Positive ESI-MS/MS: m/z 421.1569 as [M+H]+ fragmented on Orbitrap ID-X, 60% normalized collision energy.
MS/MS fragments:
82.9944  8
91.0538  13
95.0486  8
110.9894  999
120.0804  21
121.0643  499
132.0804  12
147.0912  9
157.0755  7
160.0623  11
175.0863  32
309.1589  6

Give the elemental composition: C24H24N2O3S. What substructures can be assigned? amide; methoxy; benzene ring; thiophene. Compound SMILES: COc1ccc(CCC(=O)Nc2ccc3c(c2)CN(C(=O)c2cccs2)CC3)cc1.
